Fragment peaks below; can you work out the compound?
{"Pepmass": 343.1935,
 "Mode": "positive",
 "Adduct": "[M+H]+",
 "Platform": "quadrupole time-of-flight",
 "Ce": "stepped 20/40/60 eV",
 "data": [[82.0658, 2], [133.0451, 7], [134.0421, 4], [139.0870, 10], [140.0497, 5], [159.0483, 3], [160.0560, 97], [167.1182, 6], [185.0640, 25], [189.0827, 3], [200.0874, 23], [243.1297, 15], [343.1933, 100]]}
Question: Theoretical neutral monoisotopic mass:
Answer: 342.1856
Question: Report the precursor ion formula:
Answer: C19H24FN4O+
Question: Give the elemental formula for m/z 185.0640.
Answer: C12H8FN+
Question: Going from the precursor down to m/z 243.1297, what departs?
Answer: C4H8N2O
Question: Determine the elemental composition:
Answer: C19H23FN4O
Question: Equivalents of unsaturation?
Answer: 10
Question: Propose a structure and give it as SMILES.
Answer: CN1CCN(C2CCN(Cc3cc(F)cc4cccnc34)CC2)C1=O
Question: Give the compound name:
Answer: 1-{1-[(6-fluoroquinolin-8-yl)methyl]piperidin-4-yl}-3-methylimidazolidin-2-one
